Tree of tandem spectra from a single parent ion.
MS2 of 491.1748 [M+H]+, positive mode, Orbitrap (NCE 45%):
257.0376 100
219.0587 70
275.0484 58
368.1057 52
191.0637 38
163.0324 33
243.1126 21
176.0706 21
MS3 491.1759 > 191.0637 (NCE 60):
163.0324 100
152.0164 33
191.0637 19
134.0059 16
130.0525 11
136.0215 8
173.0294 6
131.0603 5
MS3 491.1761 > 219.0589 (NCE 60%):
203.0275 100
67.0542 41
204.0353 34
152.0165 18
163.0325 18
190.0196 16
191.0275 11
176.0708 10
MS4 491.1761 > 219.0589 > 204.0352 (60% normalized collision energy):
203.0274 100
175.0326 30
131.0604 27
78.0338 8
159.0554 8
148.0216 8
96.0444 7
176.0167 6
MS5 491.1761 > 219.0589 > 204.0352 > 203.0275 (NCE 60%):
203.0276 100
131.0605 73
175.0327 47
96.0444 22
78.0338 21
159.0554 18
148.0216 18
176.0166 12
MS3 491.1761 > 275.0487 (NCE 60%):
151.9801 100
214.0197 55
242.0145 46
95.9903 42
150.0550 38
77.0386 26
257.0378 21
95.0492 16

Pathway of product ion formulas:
C26H27N4O4S+ -(C15H16N2O3)-> C11H11N2OS+ -(CH3)-> C10H8N2OS+ -(H)-> C10H7N2OS+
Q: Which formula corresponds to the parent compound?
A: C26H26N4O4S
Q: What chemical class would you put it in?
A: Organoheterocyclic compounds / Thienopyrimidines
Q: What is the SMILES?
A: COc1cccc(NC(=O)C2CCCN(c3nc4ccsc4c(=O)n3-c3cccc(OC)c3)C2)c1
Q: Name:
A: N-(3-METHOXYPHENYL)-1-[3-(3-METHOXYPHENYL)-4-OXO-3H,4H-THIENO[3,2-D]PYRIMIDIN-2-YL]PIPERIDINE-3-CARBOXAMIDE
